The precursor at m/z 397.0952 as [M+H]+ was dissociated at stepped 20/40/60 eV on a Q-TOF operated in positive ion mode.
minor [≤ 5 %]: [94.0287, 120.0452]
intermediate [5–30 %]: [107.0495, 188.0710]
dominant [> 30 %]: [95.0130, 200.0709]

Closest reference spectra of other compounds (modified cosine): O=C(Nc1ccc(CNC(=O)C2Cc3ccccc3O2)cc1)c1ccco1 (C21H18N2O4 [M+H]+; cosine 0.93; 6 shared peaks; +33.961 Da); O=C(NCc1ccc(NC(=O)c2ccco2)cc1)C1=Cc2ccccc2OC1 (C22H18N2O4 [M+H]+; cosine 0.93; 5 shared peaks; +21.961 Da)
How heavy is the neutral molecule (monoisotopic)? 396.0877
Which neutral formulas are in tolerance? C21H17ClN2O4 (+0.6 ppm), C12H18F5N2O5P (+1.4 ppm), C10H15F2N8O5P (+2.1 ppm), C9H20ClF3N8S2 (-3.5 ppm), C12H20ClF3N2O7 (-8.1 ppm); 216 CHNOPSFCl formulas within 10 ppm
So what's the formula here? C21H17ClN2O4
Connectivity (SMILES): O=C(Nc1ccc(CNC(=O)C2Cc3cc(Cl)ccc3O2)cc1)c1ccco1
